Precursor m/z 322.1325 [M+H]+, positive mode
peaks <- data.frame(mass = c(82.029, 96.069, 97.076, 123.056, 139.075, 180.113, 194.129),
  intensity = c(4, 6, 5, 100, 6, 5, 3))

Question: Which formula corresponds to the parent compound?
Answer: C16H20ClN3O2
Question: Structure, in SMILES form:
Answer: CCC(CNC(=O)c1cn(C)nc1C)Oc1ccccc1Cl
Question: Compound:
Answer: N-[2-(2-chlorophenoxy)butyl]-1,3-dimethyl-1H-pyrazole-4-carboxamide
Question: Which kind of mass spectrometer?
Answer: Bruker timsTOF Pro 2
Question: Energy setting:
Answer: 40 eV
Question: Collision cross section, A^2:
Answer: 177.0
